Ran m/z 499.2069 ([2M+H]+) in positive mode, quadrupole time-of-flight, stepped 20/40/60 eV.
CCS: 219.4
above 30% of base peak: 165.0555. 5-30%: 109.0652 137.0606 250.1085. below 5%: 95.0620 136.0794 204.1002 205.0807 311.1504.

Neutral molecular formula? C13H15NO4. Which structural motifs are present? carboxylic acid, amide, methoxy, benzene ring. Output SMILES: COc1ccc(C(NC(=O)C2CC2)C(=O)O)cc1.
